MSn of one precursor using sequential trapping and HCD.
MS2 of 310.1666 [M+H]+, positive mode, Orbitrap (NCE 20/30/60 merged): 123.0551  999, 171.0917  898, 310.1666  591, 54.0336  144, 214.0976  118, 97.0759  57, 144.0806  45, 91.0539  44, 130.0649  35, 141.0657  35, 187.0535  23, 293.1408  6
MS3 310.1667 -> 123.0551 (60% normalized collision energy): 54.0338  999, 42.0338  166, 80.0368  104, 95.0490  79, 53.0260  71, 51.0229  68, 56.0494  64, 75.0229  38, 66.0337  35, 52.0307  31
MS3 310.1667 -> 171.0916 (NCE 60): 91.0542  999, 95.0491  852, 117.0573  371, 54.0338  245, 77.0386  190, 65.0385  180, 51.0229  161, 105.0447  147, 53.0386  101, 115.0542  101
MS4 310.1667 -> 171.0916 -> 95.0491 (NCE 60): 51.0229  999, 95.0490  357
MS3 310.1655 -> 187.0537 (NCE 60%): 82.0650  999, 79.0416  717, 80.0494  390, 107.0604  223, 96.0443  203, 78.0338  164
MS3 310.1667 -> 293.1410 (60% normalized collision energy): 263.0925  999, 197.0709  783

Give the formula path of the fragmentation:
C17H20N5O+ -(C11H13N3)-> C6H7N2O+
C17H20N5O+ -(C6H9N3O)-> C11H11N2+
C17H20N5O+ -(H3N)-> C17H17N4O+
Q: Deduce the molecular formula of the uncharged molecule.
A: C17H19N5O
Q: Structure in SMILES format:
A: Cc1cc(C(=O)NCCc2ccn(-c3ccccc3)n2)n(C)n1
